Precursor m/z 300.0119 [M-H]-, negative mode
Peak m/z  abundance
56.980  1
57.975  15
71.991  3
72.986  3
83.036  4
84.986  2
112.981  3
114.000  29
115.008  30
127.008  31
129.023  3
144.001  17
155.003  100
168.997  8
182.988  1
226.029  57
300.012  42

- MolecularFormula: C10H9ClFN5OS
- Any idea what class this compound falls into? Anilides
- Candidate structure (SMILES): Nc1nc(SCC(=O)Nc2ccc(F)c(Cl)c2)n[nH]1
- Which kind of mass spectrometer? Orbitrap ID-X
- CE: merged NCE 20/30/60
